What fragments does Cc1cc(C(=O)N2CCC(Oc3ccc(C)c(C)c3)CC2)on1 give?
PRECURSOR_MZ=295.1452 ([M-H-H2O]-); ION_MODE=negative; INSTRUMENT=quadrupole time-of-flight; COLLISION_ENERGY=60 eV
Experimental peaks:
strong (>30%): 107.0380 108.0459
medium (5-30%): 133.0416 151.0521 247.0875
weak (<5%): 79.0431
